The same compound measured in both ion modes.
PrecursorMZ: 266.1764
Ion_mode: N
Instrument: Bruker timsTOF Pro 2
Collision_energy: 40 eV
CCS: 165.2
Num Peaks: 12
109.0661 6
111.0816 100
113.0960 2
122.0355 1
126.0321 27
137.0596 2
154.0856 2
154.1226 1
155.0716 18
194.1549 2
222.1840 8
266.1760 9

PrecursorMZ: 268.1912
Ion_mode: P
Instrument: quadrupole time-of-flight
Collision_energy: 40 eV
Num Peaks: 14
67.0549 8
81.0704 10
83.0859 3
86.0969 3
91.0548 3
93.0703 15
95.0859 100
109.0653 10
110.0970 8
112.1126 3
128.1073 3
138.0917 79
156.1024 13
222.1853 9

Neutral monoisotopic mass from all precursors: 267.1837 from 266.1764 as [M-H]-; 267.1839 from 268.1912 as [M+H]+.
{"formula": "C15H25NO3", "fragments": "from the [M-H]- precursor, 222.1840 C14H24NO-, 155.0716 C8H11O3-, 126.0321 C6H6O3-, 111.0816 C7H11O-, 109.0661 C7H9O-", "smiles": "CCC(CC)(CC(=O)N1CCC2CCCC21)C(=O)O", "name": "2,2-diethyl-4-{octahydrocyclopenta[b]pyrrol-1-yl}-4-oxobutanoic acid"}
